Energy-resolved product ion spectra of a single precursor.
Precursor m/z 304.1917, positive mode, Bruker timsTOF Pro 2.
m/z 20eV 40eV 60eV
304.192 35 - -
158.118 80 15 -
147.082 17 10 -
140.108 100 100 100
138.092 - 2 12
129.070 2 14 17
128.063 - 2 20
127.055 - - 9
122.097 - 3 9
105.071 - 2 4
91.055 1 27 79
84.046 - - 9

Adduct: [M+H]+
Formula: C18H25NO3
Smiles: O=C(O)CCC1CCCCN1C(=O)CCCc1ccccc1
